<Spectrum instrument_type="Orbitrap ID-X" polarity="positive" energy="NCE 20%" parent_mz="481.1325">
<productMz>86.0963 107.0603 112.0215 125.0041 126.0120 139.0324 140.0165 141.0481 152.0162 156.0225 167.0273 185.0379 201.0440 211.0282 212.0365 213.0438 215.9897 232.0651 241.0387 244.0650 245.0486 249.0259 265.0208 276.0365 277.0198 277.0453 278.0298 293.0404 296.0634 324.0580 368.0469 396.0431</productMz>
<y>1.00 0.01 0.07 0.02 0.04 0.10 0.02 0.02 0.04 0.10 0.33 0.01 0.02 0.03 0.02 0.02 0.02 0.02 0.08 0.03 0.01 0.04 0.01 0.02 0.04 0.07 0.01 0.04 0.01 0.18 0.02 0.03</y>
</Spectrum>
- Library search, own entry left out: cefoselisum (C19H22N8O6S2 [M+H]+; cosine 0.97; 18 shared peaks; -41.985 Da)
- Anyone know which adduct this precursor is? [M]+
- Based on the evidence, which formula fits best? C19H25N6O5S2+
- Assign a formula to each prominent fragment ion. 324.0580 C12H14N5O2S2+; 167.0273 C7H7N2OS+; 86.0963 C5H12N+
- Class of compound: Beta lactams
- Structure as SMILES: CON=C(C(=O)NC1C(=O)N2C(C(=O)O)=C(C[N+]3(C)CCCC3)CSC12)c1csc(N)n1
- Identified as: cefepime
